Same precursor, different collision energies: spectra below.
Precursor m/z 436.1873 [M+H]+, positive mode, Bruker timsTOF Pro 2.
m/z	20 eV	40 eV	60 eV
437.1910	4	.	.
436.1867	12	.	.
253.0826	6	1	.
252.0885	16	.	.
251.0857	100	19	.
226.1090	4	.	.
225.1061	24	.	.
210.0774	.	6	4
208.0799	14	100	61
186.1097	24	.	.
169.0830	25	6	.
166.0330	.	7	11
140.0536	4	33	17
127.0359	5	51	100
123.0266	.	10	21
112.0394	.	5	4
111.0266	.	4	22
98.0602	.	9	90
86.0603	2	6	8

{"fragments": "225.1061 C11H17N2OS+, 186.1097 C10H14F2N+, 169.0830 C10H11F2+, 127.0359 C7H5F2+, 123.0266 C7H7S+, 111.0266 C6H7S+, 98.0602 C5H8NO+", "formula": "C22H27F2N3O2S", "smiles": "CCCC(NC(=O)NCCCC(=O)N1CCc2sccc2C1)c1ccc(F)cc1F"}
